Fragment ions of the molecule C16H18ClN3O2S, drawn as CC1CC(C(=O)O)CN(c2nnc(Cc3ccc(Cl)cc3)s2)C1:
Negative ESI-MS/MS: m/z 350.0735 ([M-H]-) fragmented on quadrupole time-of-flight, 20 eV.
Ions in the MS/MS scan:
<peaks>
[123.0930,5]
[306.0847,100]
[307.0685,8]
[350.0703,27]
</peaks>
